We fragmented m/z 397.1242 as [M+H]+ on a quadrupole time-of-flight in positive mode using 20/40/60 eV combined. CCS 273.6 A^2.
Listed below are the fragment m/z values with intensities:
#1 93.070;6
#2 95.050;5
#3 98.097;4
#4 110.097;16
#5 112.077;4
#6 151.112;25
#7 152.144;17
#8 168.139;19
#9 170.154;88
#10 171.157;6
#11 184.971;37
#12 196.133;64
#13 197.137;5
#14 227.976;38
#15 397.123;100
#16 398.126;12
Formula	C17H25BrN4O2
Smiles	C1CCC(C2CCCCO2)CN1C(=O)NC(C)c1ncc(Br)cn1
